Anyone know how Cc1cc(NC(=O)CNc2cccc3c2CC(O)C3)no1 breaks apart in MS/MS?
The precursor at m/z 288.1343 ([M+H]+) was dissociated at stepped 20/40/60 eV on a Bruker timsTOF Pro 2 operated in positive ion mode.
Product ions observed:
intense, over 30%:
144.081, 147.068, 162.092
moderate, 5 to 30%:
91.055, 99.056, 115.055, 117.070, 118.066, 119.073, 130.065, 146.060, 172.076
Ion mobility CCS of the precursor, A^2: 169.6
